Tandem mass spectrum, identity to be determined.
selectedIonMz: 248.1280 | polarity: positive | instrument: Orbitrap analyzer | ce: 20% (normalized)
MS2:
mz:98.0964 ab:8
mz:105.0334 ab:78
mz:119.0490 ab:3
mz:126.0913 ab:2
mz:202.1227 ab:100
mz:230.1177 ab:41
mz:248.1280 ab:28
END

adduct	[M+H]+
formula	C14H17NO3
smiles	CC1(C(=O)O)CCCN(C(=O)c2ccccc2)C1
